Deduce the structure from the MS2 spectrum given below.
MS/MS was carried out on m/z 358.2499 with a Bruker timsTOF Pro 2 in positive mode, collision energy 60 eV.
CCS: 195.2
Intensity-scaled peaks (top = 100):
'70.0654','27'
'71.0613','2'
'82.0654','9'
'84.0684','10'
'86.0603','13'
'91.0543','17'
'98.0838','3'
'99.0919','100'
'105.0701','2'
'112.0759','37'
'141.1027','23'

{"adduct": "[M+H]+", "formula": "C21H31N3O2", "smiles": "CC(=O)N1CCN(CC(=O)NCC2(c3ccccc3)CCCCC2)CC1"}
